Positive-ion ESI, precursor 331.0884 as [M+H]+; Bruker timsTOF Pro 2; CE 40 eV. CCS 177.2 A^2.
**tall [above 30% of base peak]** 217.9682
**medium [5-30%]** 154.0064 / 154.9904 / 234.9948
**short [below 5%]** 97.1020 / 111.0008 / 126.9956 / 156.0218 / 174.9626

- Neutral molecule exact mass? 330.0805
- Any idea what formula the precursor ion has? C14H20ClN2O3S+
- Which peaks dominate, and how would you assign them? 234.9948 C7H8ClN2O3S+; 217.9682 C7H5ClNO3S+; 154.0064 C7H5ClNO+
- Assign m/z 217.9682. C7H5ClNO3S+
- Loss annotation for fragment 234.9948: C7H12
- Predicted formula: C14H19ClN2O3S
- Count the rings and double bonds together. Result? 6
- Can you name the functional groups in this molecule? amide; sulfonamide; benzene ring; aryl chloride
- Identify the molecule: 2-chloro-N-{[1-(propan-2-yl)cyclopropyl]methyl}-4-sulfamoylbenzamide
- Structure, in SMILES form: CC(C)C1(CNC(=O)c2ccc(S(N)(=O)=O)cc2Cl)CC1
